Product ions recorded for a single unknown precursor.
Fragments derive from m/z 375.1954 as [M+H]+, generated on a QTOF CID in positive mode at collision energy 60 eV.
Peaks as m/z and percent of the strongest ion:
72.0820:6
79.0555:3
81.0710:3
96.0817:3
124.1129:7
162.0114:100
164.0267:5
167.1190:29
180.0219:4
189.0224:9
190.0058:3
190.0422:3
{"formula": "C20H27ClN4O", "name": "7-chloro-N-({1-[2-(dimethylamino)ethyl]piperidin-4-yl}methyl)quinoline-2-carboxamide", "smiles": "CN(C)CCN1CCC(CNC(=O)c2ccc3ccc(Cl)cc3n2)CC1"}
